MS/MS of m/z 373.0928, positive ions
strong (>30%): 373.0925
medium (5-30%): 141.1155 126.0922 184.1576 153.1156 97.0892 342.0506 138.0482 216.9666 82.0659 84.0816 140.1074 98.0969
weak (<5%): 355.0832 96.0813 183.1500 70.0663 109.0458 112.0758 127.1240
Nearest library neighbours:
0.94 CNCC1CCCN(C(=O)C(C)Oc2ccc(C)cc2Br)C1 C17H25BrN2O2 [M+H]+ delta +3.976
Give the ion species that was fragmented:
[M+H]+
Mass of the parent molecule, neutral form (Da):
372.0849
Suggest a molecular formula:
C16H22BrFN2O2
Major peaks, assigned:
342.0506 C15H18BrFNO2+, 216.9666 C8H7BrFO+, 184.1576 C10H20N2O+, 153.1156 C9H15NO+, 141.1155 C8H15NO+, 138.0482 C8H7FO+, 126.0922 C7H12NO+, 97.0892 C6H11N+
Count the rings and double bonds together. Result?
6
What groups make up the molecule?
amide, secondary amine, benzene ring, piperidine, aryl fluoride, aryl bromide
Give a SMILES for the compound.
CNCC1CCCN(C(=O)C(C)Oc2ccc(F)cc2Br)C1
Title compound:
2-(2-bromo-4-fluorophenoxy)-1-{3-[(methylamino)methyl]piperidin-1-yl}propan-1-one
Instrument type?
Bruker timsTOF Pro 2
CE:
stepped 20/40/60 eV
Collision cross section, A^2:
173.1
